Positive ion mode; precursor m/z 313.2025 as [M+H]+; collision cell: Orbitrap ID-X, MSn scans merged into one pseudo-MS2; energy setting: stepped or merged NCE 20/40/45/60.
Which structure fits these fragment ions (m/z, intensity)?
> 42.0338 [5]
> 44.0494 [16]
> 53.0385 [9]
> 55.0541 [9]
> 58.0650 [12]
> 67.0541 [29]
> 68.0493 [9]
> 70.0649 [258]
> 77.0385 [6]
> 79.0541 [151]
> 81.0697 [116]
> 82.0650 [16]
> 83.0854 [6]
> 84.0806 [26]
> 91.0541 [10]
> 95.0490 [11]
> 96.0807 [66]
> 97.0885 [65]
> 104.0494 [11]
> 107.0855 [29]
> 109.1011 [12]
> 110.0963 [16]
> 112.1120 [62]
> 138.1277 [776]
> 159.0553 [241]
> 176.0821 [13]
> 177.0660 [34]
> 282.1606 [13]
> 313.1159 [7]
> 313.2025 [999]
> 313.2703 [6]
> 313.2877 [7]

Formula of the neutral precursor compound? C18H24N4O
What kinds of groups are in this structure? amide, tertiary amine, benzene ring, piperidine, pyrazole
Structural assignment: c12ccccc1c(C(=O)NC1CC3CCCC(C1)N3C)nn2C
So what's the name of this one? granisetron
